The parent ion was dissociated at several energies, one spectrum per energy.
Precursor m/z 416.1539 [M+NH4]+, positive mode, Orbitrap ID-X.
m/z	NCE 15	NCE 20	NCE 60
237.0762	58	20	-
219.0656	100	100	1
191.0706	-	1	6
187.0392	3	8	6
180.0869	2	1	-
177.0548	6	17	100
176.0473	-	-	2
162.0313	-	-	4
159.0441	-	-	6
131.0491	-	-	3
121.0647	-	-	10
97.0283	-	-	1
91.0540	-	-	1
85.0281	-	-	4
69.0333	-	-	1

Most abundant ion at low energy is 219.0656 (C12H11O4+); at high energy it is 177.0548 (C10H9O3+).
Question: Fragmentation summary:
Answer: 237.0762 C12H13O5+; 219.0656 C12H11O4+; 177.0548 C10H9O3+; 121.0647 C8H9O+
Question: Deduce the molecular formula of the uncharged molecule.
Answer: C18H22O10
Question: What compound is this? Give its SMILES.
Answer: COc1cc2occc2c(OC2OC(CO)C(O)C(O)C2O)c1CCC(=O)O
